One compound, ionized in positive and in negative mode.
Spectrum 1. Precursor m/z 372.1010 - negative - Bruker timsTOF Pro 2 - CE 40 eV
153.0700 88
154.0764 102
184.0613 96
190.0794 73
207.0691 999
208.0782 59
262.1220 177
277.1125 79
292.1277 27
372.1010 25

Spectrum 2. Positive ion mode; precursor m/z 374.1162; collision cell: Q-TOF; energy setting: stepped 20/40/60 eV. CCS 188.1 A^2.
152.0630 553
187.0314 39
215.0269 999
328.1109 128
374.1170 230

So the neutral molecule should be 373.1083 from 372.1010 as [M-H]-, 373.1089 from 374.1162 as [M+H]+.
Which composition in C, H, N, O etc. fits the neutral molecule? C20H20ClNO4. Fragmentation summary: from the [M-H]- precursor, 277.1125 C18H15NO2-; 262.1220 C18H16NO-; 207.0691 C14H9NO-; 184.0613 C8H10NO4-; 153.0700 C12H9-. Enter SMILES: O=C(NC(C(=O)O)C1CCCOC1)c1cc(-c2ccccc2)ccc1Cl. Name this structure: 2-({4-chloro-[1,1'-biphenyl]-3-yl}formamido)-2-(oxan-3-yl)acetic acid.
